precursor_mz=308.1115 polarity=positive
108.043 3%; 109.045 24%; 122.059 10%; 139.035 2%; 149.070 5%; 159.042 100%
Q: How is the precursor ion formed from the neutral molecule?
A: [M+H]+
Q: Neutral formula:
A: C14H12F3N5
Q: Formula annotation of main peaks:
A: 159.042 C8H6F3+; 149.070 C6H7N5+; 109.045 C7H6F+
Q: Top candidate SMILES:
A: Cc1cc(NCc2ccc(C(F)(F)F)cc2)n2ncnc2n1
Q: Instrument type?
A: Orbitrap ID-X
Q: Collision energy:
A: NCE 60%
